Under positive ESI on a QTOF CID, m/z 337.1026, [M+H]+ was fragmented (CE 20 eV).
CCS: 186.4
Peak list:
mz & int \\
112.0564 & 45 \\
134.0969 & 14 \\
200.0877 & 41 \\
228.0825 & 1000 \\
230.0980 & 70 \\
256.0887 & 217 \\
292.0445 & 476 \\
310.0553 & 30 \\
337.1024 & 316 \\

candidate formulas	C18H21ClO2S (+0.7 ppm), C16H17FN2O3S (+2.8 ppm), C8H21FN4O5S2 (+4.7 ppm), C13H18F6OS (-8.7 ppm); 93 CHNOPSFCl formulas within 10 ppm
formula	C16H17FN2O3S
fragments	292.0445 C14H11FNO3S+; 230.0980 C14H13FNO+; 228.0825 C14H11FNO+; 200.0877 C13H11FN+; 112.0564 C6H7FN+
smiles	CCNS(=O)(=O)c1ccc(CC(=O)Nc2cccc(F)c2)cc1
name	2-[4-(ethylsulfamoyl)phenyl]-N-(3-fluorophenyl)acetamide
